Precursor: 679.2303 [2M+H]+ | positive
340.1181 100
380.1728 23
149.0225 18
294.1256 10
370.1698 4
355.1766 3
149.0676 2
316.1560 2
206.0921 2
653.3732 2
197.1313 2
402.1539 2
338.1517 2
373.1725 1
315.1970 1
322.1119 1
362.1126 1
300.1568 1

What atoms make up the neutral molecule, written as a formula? C19H17NO5. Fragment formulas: 340.1181 C19H18NO5+, 149.0225 C8H5O3+. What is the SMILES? O=C(O)C1CN(C(=O)c2cccc3c2OCO3)CC1c1ccccc1. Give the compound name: (3S,4R)-1-(1,3-dioxaindane-4-carbonyl)-4-phenylpyrrolidine-3-carboxylic acid. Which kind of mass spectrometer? Bruker timsTOF Pro 2. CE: 20/40/60 eV combined. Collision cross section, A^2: 251.3.
